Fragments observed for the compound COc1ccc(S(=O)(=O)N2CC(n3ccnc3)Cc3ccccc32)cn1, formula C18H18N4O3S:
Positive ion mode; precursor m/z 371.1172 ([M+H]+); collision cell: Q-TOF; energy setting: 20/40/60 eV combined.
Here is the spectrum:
93.0215[3]
103.0551[3]
108.0451[8]
130.0658[100]
156.0121[4]
169.0767[21]
172.0070[6]
174.0225[3]
199.1114[6]
303.0805[9]
371.1181[49]
CCS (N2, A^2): 181.4
